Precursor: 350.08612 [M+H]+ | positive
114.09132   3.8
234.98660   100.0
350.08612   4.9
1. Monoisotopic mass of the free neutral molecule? 349.0790
2. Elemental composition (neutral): C16H20BrN3O
3. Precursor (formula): C16H21BrN3O+
4. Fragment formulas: 234.98660 C10H8BrN2+; 114.09132 C6H12NO+
5. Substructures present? alcohol, tertiary amine, benzene ring, pyrrolidine, pyrazole, aryl bromide
6. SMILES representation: C1C(CC)C(O)CN1Cc1cnn(-c2ccc(Br)cc2)c1
7. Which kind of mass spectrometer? Orbitrap ID-X
8. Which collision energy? 20% (normalized)
